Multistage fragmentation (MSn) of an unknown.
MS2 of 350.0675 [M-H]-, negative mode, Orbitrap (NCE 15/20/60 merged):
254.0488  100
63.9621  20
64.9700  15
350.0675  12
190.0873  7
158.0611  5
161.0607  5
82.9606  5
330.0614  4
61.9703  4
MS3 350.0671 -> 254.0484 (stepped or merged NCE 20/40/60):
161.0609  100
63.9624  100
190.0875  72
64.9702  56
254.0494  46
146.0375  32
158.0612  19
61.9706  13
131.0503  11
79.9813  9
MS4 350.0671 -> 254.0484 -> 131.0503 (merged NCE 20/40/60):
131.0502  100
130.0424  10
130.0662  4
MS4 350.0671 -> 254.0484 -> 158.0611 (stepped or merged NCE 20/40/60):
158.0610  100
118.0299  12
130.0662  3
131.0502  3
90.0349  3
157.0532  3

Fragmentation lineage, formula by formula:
C14H15F3NO4S- -(C3H3F3)-> C11H12NO4S- -(C2H5NO3S)-> C9H7O-
C14H15F3NO4S- -(C3H3F3)-> C11H12NO4S- -(CH4O3S)-> C10H8NO-
1. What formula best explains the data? C14H16F3NO4S
2. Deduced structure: c12ccccc1oc(C(CNS(=O)(=O)CCC(F)(F)F)OC)c2
